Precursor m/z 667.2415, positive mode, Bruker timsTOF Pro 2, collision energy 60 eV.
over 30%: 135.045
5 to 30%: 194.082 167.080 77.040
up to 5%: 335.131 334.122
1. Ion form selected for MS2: [2M+H]+
2. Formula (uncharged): C18H17F2NO3
3. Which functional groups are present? amide, alcohol, methoxy, benzene ring, pyrrolidine, aryl fluoride
4. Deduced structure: COc1ccccc1C(=O)N1CC(O)CC1c1cc(F)ccc1F
